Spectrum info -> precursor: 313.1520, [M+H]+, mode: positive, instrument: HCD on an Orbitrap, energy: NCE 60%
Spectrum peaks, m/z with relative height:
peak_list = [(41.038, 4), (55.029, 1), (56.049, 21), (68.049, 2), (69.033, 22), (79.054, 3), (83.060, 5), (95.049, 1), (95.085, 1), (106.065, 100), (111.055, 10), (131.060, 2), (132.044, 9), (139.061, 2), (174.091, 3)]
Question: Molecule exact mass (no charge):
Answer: 312.1447
Question: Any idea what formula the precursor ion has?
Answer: C14H17N8O+
Question: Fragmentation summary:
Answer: 106.065 C7H8N+; 69.033 C4H5O+; 56.049 C3H6N+
Question: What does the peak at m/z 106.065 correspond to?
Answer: C7H8N+
Question: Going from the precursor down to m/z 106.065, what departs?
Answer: C7H9N7O
Question: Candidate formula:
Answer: C14H16N8O
Question: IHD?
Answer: 11
Question: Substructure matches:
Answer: amide, benzene ring
Question: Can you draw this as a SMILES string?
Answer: C(CCC(=O)Nc1ccc(Cn2cncn2)cc1)n1cnnn1
